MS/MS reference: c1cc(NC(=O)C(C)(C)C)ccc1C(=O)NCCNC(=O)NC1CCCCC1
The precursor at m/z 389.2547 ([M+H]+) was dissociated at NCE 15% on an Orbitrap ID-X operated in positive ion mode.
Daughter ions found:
strong (>30%): 264.1706
medium (5-30%): 100.1116 204.1016 247.1442 290.1500 389.2540
